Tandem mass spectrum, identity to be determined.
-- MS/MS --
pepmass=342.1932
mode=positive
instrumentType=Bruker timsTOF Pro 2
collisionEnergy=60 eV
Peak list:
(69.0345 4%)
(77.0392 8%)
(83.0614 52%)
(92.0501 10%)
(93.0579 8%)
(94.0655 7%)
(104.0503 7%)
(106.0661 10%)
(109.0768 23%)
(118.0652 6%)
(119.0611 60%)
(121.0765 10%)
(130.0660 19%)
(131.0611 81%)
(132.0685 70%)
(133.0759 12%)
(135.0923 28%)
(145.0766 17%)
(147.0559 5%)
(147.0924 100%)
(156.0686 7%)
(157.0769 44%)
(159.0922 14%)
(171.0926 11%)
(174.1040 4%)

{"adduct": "[M+H]+", "formula": "C18H23N5O2", "smiles": "Cc1cnn(CCNCC(=O)N2c3ccccc3NC(=O)CC2C)c1"}
